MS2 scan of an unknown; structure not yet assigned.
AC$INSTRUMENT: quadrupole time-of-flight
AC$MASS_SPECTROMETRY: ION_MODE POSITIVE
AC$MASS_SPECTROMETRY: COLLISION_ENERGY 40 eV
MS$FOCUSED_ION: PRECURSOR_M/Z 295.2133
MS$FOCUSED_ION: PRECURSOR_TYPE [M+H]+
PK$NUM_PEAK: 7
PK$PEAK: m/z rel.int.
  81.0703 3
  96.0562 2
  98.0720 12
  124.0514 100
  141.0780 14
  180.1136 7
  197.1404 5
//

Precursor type [M+H]+; M(neutral) = 295.2133 - 1.0073 = 294.2060 Da.
Of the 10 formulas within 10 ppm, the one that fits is C15H26N4O2 (+1.5 ppm, RDBE 5).
Top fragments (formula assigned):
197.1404 C9H17N4O+, loss of C6H10O
180.1136 C9H14N3O+, loss of C6H13NO
141.0780 C5H9N4O+, loss of C10H18O
124.0514 C5H6N3O+, loss of C10H21NO
98.0720 C4H8N3+, loss of C11H19NO2
Record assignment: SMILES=CCC(C)n1nc(NC(=O)NC2(C)CCOCC2)cc1C; formula=C15H26N4O2
FYI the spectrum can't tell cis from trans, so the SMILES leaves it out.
